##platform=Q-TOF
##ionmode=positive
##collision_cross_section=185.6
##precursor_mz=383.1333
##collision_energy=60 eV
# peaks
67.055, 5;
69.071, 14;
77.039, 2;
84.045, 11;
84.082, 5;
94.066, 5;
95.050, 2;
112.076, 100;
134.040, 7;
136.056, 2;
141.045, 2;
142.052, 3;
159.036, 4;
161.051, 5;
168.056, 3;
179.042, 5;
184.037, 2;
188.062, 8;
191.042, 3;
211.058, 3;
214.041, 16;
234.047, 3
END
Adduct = [M+H]+
Formula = C17H17F3N4O3
Smiles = O=C(Nc1cnn(-c2ccccc2)c1C(F)(F)F)NC1CCC(C(=O)O)C1
